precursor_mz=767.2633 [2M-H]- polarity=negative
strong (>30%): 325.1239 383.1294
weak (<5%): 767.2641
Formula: C17H24N2O6S
Instrument: Bruker timsTOF Pro 2
Collision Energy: 20/40/60 eV combined
Ccs: 255.4
